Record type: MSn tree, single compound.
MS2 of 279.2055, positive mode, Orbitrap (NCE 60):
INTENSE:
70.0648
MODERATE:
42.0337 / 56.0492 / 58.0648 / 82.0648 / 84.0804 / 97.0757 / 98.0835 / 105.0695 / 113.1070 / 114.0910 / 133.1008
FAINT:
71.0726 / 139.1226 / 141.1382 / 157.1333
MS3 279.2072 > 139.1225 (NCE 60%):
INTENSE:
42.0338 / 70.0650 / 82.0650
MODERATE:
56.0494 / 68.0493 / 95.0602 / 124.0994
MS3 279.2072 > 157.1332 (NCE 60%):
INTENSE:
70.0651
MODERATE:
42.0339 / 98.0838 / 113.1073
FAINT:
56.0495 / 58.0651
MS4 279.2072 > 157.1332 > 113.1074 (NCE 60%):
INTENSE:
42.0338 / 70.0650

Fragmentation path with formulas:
C16H27N2O2+ -(C8H12O2)-> C8H15N2+
C16H27N2O2+ -(C8H10O)-> C8H17N2O+ -(C2H4O)-> C6H13N2+
1. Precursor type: [M+H]+
2. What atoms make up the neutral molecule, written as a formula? C16H26N2O2
3. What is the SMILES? Cc1cccc(OCC(O)CN2CCN(C)CC2)c1C
